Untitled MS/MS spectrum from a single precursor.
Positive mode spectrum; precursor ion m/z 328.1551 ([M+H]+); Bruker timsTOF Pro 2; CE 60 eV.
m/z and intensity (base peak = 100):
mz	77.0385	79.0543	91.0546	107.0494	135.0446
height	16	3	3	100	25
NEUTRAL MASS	327.1471
FRAGMENTS	135.0446 C8H7O2+, 107.0494 C7H7O+, 77.0385 C6H5+
FORMULA	C19H21NO4
SMILES	CCN(Cc1ccc(C(=O)O)cc1)CC1COc2ccccc2O1
